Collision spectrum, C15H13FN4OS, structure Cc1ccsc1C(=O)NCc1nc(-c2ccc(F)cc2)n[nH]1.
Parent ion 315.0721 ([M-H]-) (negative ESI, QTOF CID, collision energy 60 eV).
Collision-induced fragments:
97.012: 1.00
135.043: 0.02
162.045: 0.10
162.049: 0.05
CCS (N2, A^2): 176.7
